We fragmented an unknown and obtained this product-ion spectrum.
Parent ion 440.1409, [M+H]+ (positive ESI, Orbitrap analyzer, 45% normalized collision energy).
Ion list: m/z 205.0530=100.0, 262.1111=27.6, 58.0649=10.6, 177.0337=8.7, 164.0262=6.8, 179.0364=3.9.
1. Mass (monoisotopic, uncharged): 439.1331
2. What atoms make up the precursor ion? C23H24Cl2N5+
3. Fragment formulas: 262.1111 C14H17ClN3+; 205.0530 C11H10ClN2+; 179.0364 C9H8ClN2+; 164.0262 C9H7ClN+; 58.0649 C3H8N+
4. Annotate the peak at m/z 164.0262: C9H7ClN+
5. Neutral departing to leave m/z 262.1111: C9H7ClN2
6. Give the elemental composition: C23H23Cl2N5
7. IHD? 14
8. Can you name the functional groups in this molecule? tertiary amine, aniline nitrogen, benzene ring, pyridine, aryl chloride
9. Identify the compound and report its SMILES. CN(CCNc1ccnc2cc(Cl)ccc12)CCNc1ccnc2cc(Cl)ccc12
